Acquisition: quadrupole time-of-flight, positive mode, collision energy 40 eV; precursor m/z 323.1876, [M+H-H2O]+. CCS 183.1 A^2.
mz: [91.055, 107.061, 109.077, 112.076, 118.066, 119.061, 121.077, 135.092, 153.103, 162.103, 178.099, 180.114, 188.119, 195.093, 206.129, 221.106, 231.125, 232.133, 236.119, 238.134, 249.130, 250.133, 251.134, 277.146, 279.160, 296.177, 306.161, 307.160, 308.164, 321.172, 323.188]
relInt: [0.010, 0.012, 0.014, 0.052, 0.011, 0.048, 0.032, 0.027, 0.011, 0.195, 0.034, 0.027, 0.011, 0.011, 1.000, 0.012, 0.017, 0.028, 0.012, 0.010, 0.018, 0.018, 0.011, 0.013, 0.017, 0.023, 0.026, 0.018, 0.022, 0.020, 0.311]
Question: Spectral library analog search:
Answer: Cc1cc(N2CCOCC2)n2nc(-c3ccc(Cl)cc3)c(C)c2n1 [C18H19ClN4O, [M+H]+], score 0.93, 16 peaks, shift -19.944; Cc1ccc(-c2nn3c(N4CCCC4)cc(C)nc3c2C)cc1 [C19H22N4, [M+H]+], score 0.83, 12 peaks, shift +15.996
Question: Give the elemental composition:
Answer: C19H24N4O2
Question: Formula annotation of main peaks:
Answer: 206.129 C11H16N3O+; 162.103 C9H12N3+; 112.076 C6H10NO+
Question: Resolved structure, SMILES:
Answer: CC(=O)N1CCC(NC(=O)CCc2c(C)n[nH]c2C)c2ccccc21
Question: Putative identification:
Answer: N-(1-acetyl-1,2,3,4-tetrahydroquinolin-4-yl)-3-(3,5-dimethyl-1H-pyrazol-4-yl)propanamide
